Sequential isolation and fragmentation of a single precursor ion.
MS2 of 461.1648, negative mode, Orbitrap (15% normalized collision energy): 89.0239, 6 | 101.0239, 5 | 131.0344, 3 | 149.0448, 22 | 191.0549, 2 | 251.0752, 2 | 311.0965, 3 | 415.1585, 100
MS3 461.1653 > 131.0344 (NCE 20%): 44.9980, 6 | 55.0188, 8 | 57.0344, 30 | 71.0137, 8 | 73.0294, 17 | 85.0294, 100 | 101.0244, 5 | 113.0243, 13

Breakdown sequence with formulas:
C20H29O12- -(C15H22O8)-> C5H7O4-
Adduct: [M+HCOO]-
Formula: C19H28O10
Class: Carbohydrates and carbohydrate conjugates
Np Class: Shikimates and Phenylpropanoids; Phenylethanoids (C6-C2); Phenylethanoids
Smiles: OCC1(O)COC(OCC2OC(OCCc3ccccc3)C(O)C(O)C2O)C1O
Name: Icariside D1
Reported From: Atractylodes lancea, Atractylodes japonica, Helichrysum arenarium
